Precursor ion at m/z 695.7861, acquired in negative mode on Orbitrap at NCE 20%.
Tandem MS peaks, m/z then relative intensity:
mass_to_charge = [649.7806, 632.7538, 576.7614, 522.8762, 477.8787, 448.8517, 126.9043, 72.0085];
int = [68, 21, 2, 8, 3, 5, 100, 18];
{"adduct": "[M+HCOO]-", "formula": "C15H12I3NO4", "neutral_losses": "CH2O2 (formic acid from the adduct) to 649.7806", "smiles": "NC(Cc1cc(I)c(Oc2ccc(O)c(I)c2)c(I)c1)C(=O)O", "name": "liothyronine", "main_family": "Hominidae"}
